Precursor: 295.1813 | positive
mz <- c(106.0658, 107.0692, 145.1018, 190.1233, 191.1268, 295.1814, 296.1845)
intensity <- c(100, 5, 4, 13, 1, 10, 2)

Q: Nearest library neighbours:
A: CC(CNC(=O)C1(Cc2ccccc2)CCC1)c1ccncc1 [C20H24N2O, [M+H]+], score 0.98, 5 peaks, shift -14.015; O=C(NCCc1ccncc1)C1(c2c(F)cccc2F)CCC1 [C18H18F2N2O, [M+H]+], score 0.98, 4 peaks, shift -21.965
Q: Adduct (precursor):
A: [M+H]+
Q: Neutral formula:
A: C19H22N2O
Q: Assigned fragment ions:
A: 190.1233 C12H16NO+; 145.1018 C11H13+; 106.0658 C7H8N+
Q: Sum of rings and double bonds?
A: 10
Q: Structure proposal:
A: O=C(NCCc1ccncc1)C1(Cc2ccccc2)CCC1
Q: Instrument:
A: Bruker timsTOF Pro 2
Q: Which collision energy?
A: 20 eV
Q: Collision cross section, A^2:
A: 167.3
